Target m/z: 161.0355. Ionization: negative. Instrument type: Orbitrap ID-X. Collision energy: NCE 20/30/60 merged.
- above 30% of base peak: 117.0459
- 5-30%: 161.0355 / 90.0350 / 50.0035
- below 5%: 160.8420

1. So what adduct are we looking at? [M-H]-
2. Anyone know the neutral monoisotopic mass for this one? 162.0429
3. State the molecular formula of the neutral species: C8H6N2O2
4. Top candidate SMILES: O=C(O)c1ccc2cn[nH]c2c1
5. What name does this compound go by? 1H-Indazole-6-carboxylic acid
